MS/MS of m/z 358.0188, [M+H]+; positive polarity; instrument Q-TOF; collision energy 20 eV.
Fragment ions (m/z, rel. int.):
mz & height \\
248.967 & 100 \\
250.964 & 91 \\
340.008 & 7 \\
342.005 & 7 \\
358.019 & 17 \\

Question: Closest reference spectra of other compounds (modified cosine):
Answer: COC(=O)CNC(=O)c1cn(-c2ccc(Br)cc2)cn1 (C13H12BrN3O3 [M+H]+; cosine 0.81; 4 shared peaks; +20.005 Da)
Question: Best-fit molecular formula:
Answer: C16H12BrN3O2
Question: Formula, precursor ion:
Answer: C16H13BrN3O2+
Question: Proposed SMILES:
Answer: O=C(Nc1ccccc1O)c1ccn(-c2cccc(Br)c2)n1
